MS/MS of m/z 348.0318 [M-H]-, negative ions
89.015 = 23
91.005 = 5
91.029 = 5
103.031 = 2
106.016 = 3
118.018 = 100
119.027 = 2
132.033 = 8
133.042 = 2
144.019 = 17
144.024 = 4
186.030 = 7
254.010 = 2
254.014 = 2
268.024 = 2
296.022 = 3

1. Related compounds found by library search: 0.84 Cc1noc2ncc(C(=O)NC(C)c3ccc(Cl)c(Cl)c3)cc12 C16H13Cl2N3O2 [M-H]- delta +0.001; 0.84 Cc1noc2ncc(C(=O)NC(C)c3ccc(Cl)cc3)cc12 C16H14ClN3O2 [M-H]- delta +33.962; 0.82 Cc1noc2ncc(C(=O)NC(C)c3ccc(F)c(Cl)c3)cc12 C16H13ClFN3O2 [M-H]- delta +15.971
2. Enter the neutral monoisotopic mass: 349.0385
3. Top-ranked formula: C16H13Cl2N3O2
4. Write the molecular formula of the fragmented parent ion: C16H12Cl2N3O2-
5. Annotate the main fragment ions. 186.030 C9H4N3O2-, 144.019 C7H2N3O-, 89.015 C5HN2-
6. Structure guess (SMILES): n1oc2ncc(C(=O)NC(C)c3ccc(Cl)cc3Cl)cc2c1C
7. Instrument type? Bruker timsTOF Pro 2
8. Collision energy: 60 eV
9. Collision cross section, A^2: 182.6
